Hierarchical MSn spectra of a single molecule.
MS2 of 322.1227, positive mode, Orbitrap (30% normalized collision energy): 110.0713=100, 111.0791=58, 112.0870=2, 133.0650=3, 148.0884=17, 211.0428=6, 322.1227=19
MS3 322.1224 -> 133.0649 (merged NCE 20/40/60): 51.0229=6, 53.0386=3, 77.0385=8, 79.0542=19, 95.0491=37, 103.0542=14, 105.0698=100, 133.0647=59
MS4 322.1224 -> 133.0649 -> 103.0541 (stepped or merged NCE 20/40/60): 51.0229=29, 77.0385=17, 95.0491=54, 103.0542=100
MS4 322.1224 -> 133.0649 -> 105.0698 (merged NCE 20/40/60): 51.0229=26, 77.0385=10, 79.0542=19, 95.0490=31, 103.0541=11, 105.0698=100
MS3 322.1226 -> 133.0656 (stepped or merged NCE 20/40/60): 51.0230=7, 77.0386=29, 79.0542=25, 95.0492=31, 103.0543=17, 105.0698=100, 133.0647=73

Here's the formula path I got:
C15H20N3O3S+ -(C6H11N3O2S)-> C9H9O+ -(CH2O)-> C8H7+
C15H20N3O3S+ -(C6H11N3O2S)-> C9H9O+ -(CO)-> C8H9+
- Precursor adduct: [M+H]+
- Top-ranked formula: C15H19N3O3S
- Compound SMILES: CN(c1ccn(C)n1)S(=O)(=O)c1ccc2c(c1)CC(C)(C)O2
